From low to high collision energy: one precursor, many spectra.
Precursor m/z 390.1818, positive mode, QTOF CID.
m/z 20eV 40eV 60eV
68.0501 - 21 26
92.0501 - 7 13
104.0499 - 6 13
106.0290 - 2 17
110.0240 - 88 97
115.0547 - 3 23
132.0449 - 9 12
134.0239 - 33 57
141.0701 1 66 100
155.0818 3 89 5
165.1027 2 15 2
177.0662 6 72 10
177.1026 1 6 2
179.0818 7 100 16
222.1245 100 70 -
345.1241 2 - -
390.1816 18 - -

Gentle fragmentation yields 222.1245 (C11H16N3O2+) as the main ion, while stronger fragmentation makes 141.0701 (C11H9+) the main ion.
Which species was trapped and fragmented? [M+H]+. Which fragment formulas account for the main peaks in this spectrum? 222.1245 C11H16N3O2+, 179.0818 C9H11N2O2+, 177.0662 C9H9N2O2+, 165.1027 C9H13N2O+, 155.0818 C7H11N2O2+, 141.0701 C11H9+, 134.0239 C7H4NO2+, 132.0449 C8H6NO+. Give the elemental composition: C23H23N3O3. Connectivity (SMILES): CN(C)C(=O)c1ncoc1C1C2CC1N(C(=O)Cc1ccc3ccccc3c1)C2. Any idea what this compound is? N,N-dimethyl-5-{2-[2-(naphthalen-2-yl)acetyl]-2-azabicyclo[2.1.1]hexan-5-yl}-1,3-oxazole-4-carboxamide.
